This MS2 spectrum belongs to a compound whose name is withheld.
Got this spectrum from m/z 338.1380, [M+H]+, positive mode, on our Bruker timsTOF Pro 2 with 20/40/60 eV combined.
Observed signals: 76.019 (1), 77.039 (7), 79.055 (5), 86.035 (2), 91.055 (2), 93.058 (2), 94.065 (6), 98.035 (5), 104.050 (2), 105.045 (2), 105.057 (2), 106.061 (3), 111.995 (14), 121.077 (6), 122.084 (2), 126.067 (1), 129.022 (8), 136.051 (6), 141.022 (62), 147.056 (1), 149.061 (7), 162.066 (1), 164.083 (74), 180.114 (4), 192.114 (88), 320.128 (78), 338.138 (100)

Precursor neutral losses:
H2O (water) to 320.128
Formula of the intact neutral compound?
C15H20ClN5O2
Assigned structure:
CCn1c(C2CC(O)C(CNc3ncccc3Cl)C2)n[nH]c1=O
